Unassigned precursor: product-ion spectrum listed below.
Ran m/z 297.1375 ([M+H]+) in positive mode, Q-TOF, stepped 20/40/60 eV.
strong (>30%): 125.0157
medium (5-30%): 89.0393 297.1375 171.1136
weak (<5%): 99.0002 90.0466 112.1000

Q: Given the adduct [M+H]+, what is the neutral mass? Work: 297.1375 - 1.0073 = 296.1302 Da.
28 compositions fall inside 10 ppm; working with C15H21ClN2O2 (+3.6 ppm; RDBE 6).
Diagnostic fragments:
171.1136 C8H15N2O2+, loss of C7H7Cl
125.0157 C7H6Cl+, loss of C8H16N2O2; chlorobenzyl
89.0393 C7H5+, loss of C8H17ClN2O2
Here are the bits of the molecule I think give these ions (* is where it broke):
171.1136 *OCC(=O)N1CC(C)NC(C)C1
125.0157 *Cc1ccccc1Cl
89.0393 *Cc1ccccc1*
Final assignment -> 2-[(2-chlorophenyl)methoxy]-1-(3,5-dimethylpiperazin-1-yl)ethan-1-one, C15H21ClN2O2, CC1CN(C(=O)COCc2ccccc2Cl)CC(C)N1
Stereochemistry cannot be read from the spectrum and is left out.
